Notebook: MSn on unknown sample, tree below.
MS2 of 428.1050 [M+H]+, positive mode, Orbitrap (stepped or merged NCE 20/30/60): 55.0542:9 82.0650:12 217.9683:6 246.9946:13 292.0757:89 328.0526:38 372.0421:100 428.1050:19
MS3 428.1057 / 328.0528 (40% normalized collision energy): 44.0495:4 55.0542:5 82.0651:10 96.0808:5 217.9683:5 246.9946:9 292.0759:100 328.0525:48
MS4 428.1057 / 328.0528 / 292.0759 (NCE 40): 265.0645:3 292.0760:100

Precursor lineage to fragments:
C18H21Cl2FN5O2+, minus C5H8O2 gives C13H13Cl2FN5+, minus ClH gives C13H12ClFN5+
1. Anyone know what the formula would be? C18H20Cl2FN5O2
2. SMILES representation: CC(C)(C)OC(=O)N1C2CCC1CN(c1nc(Cl)nc3c(F)c(Cl)ncc13)C2
3. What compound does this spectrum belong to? TERT-BUTYL 3-(2,7-DICHLORO-8-FLUOROPYRIDO[4,3-D]PYRIMIDIN-4-YL)-3,8-DIAZABICYCLO[3.2.1]OCTANE-8-CARBOXYLATE
